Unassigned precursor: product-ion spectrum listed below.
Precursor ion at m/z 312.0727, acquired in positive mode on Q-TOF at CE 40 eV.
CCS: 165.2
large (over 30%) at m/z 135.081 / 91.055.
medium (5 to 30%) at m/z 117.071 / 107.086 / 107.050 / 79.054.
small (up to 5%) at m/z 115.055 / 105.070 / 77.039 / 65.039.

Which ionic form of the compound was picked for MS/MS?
[M+H]+
MolecularFormula:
C14H17NO3S2
Structure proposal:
CCOc1ccccc1CS(=O)(=O)Cc1csc(C)n1
Q: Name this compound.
4-{[(2-ethoxyphenyl)methanesulfonyl]methyl}-2-methyl-1,3-thiazole
